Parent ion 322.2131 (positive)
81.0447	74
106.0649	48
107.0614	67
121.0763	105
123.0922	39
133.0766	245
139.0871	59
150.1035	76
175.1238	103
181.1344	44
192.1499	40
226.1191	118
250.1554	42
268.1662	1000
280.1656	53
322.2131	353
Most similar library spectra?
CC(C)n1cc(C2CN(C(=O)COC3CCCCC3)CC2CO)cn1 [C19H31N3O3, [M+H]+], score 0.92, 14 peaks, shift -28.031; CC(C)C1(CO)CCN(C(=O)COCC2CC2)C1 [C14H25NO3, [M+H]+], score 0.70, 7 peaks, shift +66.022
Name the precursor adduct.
[M+H]+
Elemental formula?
C17H27N3O3
Peak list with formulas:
268.1662 C13H22N3O3+; 226.1191 C10H16N3O3+; 175.1238 C11H15N2+; 150.1035 C8H12N3+; 133.0766 C8H9N2+; 121.0763 C7H9N2+; 107.0614 C6H7N2+; 81.0447 C4H5N2+
Assigned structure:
CC(C)n1cc(C2CN(C(=O)COCC3CC3)CC2CO)cn1
Which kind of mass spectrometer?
Bruker timsTOF Pro 2
Energy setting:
stepped 20/40/60 eV
CCS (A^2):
185.9
